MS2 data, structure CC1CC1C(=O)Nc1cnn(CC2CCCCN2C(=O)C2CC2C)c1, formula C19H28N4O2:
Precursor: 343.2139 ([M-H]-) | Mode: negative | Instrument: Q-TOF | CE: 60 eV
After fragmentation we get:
[
x 81.0341, rel_int 15, id C5H5O-
x 82.0420, rel_int 4, id C3H4N3-
x 94.0414, rel_int 16, id C4H4N3-
x 98.0617, rel_int 6, id C5H8NO-
x 108.0206, rel_int 100, id C4H2N3O-
x 163.0747, rel_int 5
x 176.0825, rel_int 12, id C9H10N3O-
]
